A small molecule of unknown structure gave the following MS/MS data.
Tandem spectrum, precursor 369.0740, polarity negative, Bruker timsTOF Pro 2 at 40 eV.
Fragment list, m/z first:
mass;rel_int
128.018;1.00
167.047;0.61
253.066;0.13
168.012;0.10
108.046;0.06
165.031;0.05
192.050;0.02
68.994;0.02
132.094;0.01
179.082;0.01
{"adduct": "[M+HCOO]-", "precursor_ion": "C13H16F3N2O5S-", "fragments": "168.012 C7H6NO2S-, 128.018 C5H6NOS-", "formula": "C12H15F3N2O3S", "rdbe": "5", "name": "3-{2-[3-hydroxy-3-(trifluoromethyl)pyrrolidin-1-yl]-2-oxoethyl}-4,5-dimethyl-2,3-dihydro-1,3-thiazol-2-one", "smiles": "Cc1sc(=O)n(CC(=O)N2CCC(O)(C(F)(F)F)C2)c1C"}
